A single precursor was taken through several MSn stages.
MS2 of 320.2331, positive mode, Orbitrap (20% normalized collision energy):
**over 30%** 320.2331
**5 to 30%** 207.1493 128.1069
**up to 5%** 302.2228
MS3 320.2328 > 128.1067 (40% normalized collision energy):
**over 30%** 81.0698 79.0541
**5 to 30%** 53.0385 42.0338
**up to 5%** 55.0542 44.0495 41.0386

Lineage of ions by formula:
C18H30N3O2+ -(C11H16N2O)-> C7H14NO+
Adduct	[M+H]+
Formula	C18H29N3O2
Smiles	CC(C)(C)c1ccc(=O)n(CC2CN(C3CCCCC3O)C2)n1
